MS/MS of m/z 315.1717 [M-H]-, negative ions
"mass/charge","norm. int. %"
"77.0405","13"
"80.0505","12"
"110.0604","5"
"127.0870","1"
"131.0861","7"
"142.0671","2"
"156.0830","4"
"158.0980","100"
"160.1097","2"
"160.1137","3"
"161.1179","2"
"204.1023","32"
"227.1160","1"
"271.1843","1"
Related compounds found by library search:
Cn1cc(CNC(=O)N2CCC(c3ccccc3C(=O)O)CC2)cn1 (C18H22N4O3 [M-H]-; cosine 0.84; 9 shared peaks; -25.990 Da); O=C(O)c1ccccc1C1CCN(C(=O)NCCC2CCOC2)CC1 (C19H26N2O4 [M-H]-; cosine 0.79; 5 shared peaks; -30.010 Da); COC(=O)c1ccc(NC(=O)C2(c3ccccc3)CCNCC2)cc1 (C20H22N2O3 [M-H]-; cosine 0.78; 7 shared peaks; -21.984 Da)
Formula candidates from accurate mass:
C18H24N2O3 (+0.9 ppm), C15H25FN2O4 (-2.7 ppm), C14H28F3O2P (+3.4 ppm), C17H29ClO3 (-4.9 ppm), C16H21FN6 (-6.9 ppm); 24 CHNOPSFCl formulas within 10 ppm
Empirical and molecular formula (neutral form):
C18H24N2O3
Interpreted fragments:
204.1023 C12H14NO2-; 158.0980 C11H12N-; 156.0830 C11H10N-; 131.0861 C10H11-; 110.0604 C6H8NO-; 80.0505 C5H6N-; 77.0405 C6H5-
Hydrogen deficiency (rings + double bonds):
8
Suggested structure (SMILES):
CC1CC1CNC(=O)N1CCC(c2ccccc2C(=O)O)CC1
MS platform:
Bruker timsTOF Pro 2
Which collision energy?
40 eV
CCS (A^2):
180.6
